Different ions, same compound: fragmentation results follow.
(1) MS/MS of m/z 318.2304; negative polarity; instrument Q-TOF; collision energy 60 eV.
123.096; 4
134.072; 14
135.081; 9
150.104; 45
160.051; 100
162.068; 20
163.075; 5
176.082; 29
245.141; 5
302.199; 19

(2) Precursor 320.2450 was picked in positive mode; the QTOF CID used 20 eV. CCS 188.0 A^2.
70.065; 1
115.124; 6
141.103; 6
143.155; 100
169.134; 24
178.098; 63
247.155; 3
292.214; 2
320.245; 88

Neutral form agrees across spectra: 319.2377 from 318.2304 as [M-H]-; 319.2377 from 320.2450 as [M+H]+.
Question: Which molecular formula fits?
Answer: C17H29N5O
Question: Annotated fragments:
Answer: from the [M+H]+ precursor, 178.098 C9H12N3O+, 169.134 C9H17N2O+, 143.155 C8H19N2+, 141.103 C7H13N2O+, 115.124 C6H15N2+
Question: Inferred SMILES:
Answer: CCN(CC)C1CCN(C(=O)Nc2cnc(C(C)(C)C)nc2)C1
